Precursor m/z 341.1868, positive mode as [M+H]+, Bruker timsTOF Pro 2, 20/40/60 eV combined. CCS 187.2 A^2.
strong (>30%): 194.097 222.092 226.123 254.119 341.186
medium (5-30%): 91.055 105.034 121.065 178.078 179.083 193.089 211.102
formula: C20H24N2O3
smiles: COC(C(=O)Nc1cccc(CN2CCOCC2)c1)c1ccccc1
